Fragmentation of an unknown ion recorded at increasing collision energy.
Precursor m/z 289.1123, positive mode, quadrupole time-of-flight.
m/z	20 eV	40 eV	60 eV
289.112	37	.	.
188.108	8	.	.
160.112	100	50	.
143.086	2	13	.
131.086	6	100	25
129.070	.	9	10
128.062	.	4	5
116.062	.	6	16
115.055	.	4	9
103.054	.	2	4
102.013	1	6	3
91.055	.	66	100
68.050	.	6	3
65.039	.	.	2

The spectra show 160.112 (C11H14N+) as the strongest signal at low energy, with 91.055 (C7H7+) taking its place at high energy.
ADDUCT	[M+H]+
FORMULA	C14H16N4OS
SMILES	c1cccc(C2CCCN2CC(=O)Nc2nncs2)c1
